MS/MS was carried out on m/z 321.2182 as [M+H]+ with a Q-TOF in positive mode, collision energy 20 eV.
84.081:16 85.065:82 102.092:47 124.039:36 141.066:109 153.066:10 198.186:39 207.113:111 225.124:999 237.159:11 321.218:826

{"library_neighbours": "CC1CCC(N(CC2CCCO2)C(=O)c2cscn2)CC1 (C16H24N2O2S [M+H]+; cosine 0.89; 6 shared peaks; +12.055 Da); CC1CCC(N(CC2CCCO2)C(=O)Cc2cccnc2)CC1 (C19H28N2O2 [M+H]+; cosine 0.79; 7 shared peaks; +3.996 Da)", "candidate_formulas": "C15H29FN2O4 (-0.7 ppm), C17H33ClO3 (-2.8 ppm), C18H28N2O3 (+2.9 ppm), C16H30F2N2S (+3.6 ppm), C18H31ClF2 (+8.4 ppm); 15 CHNOPSFCl formulas within 10 ppm", "formula": "C18H28N2O3", "groups": "amide", "smiles": "Cc1cc(CC(=O)N(CC2CCCO2)C2CCC(C)CC2)no1", "name": "2-(5-methyl-1,2-oxazol-3-yl)-N-(4-methylcyclohexyl)-N-[(oxolan-2-yl)methyl]acetamide"}
